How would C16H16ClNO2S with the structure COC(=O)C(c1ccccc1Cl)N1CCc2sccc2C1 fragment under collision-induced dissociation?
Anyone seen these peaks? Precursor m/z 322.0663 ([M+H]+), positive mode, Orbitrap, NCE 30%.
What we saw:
    152.026 [19] C8H7ClN+
    155.026 [9] C8H8ClO+
    183.021 [20] C9H8ClO2+
    184.053 [100] C9H11ClNO+
    212.048 [75] C10H11ClNO2+
